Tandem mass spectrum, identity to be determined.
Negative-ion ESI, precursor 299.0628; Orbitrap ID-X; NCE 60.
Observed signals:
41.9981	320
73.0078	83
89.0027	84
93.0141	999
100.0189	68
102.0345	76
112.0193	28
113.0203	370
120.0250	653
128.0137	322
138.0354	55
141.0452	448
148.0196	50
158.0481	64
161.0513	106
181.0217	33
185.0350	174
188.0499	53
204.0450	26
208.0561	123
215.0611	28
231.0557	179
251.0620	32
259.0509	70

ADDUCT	[M-H]-
FORMULA	C16H10F2N2O2
SMILES	O=C(Nc1nc(-c2ccccc2)co1)c1ccc(F)cc1F
